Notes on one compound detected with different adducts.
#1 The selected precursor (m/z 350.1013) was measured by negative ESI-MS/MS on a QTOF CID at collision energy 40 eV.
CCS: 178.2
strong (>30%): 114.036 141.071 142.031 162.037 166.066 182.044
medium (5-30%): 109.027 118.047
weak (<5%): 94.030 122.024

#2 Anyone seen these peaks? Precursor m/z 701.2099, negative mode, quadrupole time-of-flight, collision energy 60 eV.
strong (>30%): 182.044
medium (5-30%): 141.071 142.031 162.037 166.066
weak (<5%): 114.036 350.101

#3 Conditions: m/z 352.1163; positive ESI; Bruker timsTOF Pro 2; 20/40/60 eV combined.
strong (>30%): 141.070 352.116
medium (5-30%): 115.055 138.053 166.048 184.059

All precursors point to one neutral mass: 351.1086 from 350.1013 as [M-H]-, 351.1086 from 701.2099 as [2M-H]-, 351.1090 from 352.1163 as [M+H]+.
What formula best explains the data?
C18H16F3NO3
Peak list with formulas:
from the [M+H]+ precursor, 184.059 C6H9F3NO2+, 166.048 C6H7F3NO+, 141.070 C11H9+, 138.053 C5H7F3N+
Compound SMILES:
O=C(O)C1CN(C(=O)Cc2cccc3ccccc23)CC1C(F)(F)F
